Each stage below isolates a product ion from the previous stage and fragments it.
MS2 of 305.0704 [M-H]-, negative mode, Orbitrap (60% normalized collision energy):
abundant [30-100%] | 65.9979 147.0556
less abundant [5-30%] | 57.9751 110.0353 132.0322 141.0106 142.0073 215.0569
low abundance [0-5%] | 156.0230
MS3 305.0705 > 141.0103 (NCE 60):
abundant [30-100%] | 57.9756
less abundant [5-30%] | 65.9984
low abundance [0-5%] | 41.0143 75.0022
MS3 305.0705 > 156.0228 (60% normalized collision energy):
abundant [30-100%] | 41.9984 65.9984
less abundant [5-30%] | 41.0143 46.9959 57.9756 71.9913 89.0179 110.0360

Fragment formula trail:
C13H13N4O3S- -(C8H7NO2)-> C5H6N3OS-
Which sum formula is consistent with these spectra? C13H14N4O3S. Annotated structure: COc1cccc(NC(=O)CSc2nc(=O)cc(N)[nH]2)c1.
